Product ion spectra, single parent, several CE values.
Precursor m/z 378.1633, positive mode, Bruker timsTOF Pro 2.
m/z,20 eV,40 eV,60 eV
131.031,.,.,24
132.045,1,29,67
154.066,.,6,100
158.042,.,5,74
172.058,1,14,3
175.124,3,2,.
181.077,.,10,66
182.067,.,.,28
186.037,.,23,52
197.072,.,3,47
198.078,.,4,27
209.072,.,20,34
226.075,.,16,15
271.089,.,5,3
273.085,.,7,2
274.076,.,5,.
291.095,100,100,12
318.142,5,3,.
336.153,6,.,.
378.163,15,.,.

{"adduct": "[M+H]+", "fragments": "291.095 C15H13F2N2O2+, 198.078 C12H10N2O+, 186.037 C8H6F2NO2+, 158.042 C7H6F2NO+", "formula": "C19H21F2N3O3", "smiles": "CCN(Cc1ccccc1NC(=O)c1ccnc(OCC(F)F)c1)C(C)=O"}
